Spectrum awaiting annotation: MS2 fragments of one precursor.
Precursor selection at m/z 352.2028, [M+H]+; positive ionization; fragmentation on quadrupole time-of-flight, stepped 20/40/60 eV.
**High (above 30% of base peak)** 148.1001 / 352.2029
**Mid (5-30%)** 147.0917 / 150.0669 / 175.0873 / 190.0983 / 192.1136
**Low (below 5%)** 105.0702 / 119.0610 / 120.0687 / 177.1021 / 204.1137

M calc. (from [M+H]+): 352.2028 - 1.0073 = 351.1955 Da
Of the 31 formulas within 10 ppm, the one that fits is C21H25N3O2 (+2.4 ppm, RDBE 11).
Candidate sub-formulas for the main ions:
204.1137 C11H14N3O+, loss of C10H12O
192.1136 C10H14N3O+, loss of C11H12O
190.0983 C10H12N3O+, loss of C11H14O
177.1021 C10H13N2O+, loss of C11H13NO
175.0873 C10H11N2O+, loss of C11H15NO
150.0669 C7H8N3O+, loss of C14H18O
148.1001 C9H12N2+, loss of C12H14NO2
147.0917 C9H11N2+, loss of C12H15NO2
119.0610 C7H7N2+, loss of C14H19NO2
Putative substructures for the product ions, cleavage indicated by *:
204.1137 *CNC(=O)c1ccc(N2CCCC2)nc1
192.1136 *NC(=O)c1ccc(N2CCCC2)nc1
190.0983 *NC(=O)c1ccc(N2CCCC2)nc1
177.1021 *C(=O)c1ccc(N2CCCC2)nc1
Verdict: c1(C2(CNC(=O)c3ccc(N4CCCC4)nc3)CC2)ccccc1OC (formula C21H25N3O2).
